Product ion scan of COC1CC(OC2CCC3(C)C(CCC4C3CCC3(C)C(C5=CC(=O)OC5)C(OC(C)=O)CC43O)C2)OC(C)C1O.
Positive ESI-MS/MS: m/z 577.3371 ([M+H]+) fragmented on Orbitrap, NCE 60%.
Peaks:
69.033 (999, C4H5O+), 95.049 (363, C6H7O+), 59.049 (341, C3H7O+), 67.054 (289, C5H7+), 113.059 (242, C6H9O2+)
